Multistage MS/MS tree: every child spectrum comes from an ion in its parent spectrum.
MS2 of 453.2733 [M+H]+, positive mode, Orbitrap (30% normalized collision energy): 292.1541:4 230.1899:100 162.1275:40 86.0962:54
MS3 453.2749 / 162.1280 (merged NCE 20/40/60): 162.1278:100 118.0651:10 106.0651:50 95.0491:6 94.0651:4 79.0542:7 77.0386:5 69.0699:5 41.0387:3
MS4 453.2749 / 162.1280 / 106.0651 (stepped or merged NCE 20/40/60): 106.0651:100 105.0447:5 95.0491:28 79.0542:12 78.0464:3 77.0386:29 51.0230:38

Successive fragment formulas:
C27H37N2O4+, minus C16H21NO4 gives C11H16N+, minus C4H8 gives C7H8N+
FORMULA: C27H36N2O4
CLASS: Piperidines / Phenylpiperidines
NP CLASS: Terpenoids; Diterpenoids; Abietane diterpenoids
SMILES: CCOc1cc(CC(=O)NC(CC(C)C)c2ccccc2N2CCCCC2)ccc1C(=O)O
NAME: Repaglinide
